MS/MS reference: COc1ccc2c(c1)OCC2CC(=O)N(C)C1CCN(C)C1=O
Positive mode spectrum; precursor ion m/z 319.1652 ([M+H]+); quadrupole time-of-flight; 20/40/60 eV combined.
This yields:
       mz INTENSITY
-------------------
   77.039         2
   91.055         2
  101.108         3
  121.065        42
  129.103       100
  149.061        39
  195.114         2
  319.166        10
